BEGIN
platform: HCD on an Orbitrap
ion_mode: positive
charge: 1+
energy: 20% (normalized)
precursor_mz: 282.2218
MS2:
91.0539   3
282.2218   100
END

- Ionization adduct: [M+H]+
- What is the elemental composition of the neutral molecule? C20H27N
- Annotate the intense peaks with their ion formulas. 91.0539 C7H7+
- Classification: Benzenoids > Benzene and substituted derivatives > Phenylpropylamines
- Elucidated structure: CCN(CCCc1ccccc1)CCCc1ccccc1
- Best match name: Alverine
